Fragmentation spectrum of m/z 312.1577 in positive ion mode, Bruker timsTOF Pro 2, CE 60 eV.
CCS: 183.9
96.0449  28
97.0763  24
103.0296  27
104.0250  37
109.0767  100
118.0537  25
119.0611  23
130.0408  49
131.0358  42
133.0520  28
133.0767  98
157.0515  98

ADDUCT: [M+H]+
FORMULA: C15H17N7O
FRAGMENTS: 157.0515 C8H5N4+; 133.0767 C8H9N2+; 133.0520 C6H5N4+; 131.0358 C6H3N4+; 130.0408 C7H4N3+; 109.0767 C6H9N2+; 104.0250 C5H2N3+; 96.0449 C5H6NO+
SMILES: Cc1c(C2C(Nc3cnc(C#N)cn3)CC(=O)N2C)cnn1C
NAME: 5-{[(2S,3R)-2-(1,5-dimethyl-1H-pyrazol-4-yl)-1-methyl-5-oxopyrrolidin-3-yl]amino}pyrazine-2-carbonitrile
